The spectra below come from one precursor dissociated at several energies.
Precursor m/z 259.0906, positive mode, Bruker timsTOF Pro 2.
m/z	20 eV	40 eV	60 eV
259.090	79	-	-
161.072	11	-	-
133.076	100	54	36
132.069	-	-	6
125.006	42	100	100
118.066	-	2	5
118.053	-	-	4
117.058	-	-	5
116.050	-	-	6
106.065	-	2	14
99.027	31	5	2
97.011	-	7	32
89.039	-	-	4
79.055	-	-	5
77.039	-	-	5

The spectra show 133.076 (C8H9N2+) as the strongest signal at low energy, with 125.006 (C6H5OS+) taking its place at high energy.
Question: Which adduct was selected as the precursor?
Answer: [M+H]+
Question: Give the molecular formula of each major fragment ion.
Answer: 161.072 C9H9N2O+; 133.076 C8H9N2+; 125.006 C6H5OS+; 106.065 C7H8N+; 99.027 C5H7S+; 97.011 C5H5S+
Question: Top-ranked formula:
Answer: C14H14N2OS
Question: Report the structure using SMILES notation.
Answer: Cc1ccc(C(=O)Nc2ccc3c(c2)CCN3)s1
